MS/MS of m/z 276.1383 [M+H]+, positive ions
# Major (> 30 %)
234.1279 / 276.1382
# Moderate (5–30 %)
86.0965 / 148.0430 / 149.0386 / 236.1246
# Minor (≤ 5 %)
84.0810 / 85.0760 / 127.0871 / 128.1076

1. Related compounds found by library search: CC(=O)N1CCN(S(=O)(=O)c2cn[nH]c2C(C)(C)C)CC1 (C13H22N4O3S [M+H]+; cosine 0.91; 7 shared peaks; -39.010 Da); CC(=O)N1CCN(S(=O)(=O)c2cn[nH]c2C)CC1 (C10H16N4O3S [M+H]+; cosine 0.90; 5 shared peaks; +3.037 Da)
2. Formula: C11H21N3O3S
3. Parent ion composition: C11H22N3O3S+
4. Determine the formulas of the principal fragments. 234.1279 C9H20N3O2S+; 149.0386 C4H9N2O2S+; 86.0965 C5H12N+
5. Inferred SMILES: CC(=O)N1CCN(S(=O)(=O)N2CCCCC2)CC1
6. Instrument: Bruker timsTOF Pro 2
7. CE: 20 eV
8. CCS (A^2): 159.6
